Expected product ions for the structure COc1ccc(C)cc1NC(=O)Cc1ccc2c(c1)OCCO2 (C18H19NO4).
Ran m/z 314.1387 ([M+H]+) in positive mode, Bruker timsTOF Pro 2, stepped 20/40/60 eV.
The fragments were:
77.039   14 C6H5+, 91.054   4 C7H7+, 93.070   3 C7H9+, 103.055   2 C8H7+, 105.034   6 C7H5O+, 106.066   3 C7H8N+, 121.065   7 C8H9O+, 122.062   4 C7H8NO+, 123.045   16 C7H7O2+, 123.068   38 C7H9NO+, 131.050   3 C9H7O+, 138.092   98 C8H12NO+, 149.061   100 C9H9O2+, 314.139   4 C18H20NO4+
Ion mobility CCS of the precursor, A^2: 174.2
